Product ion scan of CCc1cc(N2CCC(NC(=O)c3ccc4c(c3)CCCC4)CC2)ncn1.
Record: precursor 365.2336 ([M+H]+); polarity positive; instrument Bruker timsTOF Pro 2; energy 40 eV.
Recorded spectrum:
up to 5%: 91.054. 5 to 30%: 136.087; 365.234; 131.086; 190.135. over 30%: 159.081.
